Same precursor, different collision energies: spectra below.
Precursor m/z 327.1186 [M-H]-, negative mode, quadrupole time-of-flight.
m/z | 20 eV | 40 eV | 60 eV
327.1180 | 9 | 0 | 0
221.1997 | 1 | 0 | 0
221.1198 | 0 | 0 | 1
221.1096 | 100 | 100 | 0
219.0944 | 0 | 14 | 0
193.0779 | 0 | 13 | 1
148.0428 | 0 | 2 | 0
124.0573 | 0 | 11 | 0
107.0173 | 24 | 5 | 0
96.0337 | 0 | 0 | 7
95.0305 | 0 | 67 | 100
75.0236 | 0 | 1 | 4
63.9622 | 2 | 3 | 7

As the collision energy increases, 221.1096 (C12H14FN2O-) gives way to 95.0305 (C6H4F-) as the dominant ion.
{"fragments": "221.1096 C12H14FN2O-; 219.0944 C12H12FN2O-; 193.0779 C10H10FN2O-; 124.0573 C7H7FN-; 107.0173 C3H7O2S-; 95.0305 C6H4F-", "formula": "C15H21FN2O3S", "smiles": "C(C)CS(=O)(=O)N1CCCC1C(=O)NCc1ccc(F)cc1"}
